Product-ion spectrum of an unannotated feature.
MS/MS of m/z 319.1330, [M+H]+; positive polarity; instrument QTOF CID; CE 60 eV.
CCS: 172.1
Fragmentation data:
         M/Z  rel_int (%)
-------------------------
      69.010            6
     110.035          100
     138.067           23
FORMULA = C16H19ClN4O
GROUPS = amide; benzene ring; aryl chloride
SMILES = CCn1nc(C)c(C(=O)N2CCCCc3cc(Cl)ccc32)n1
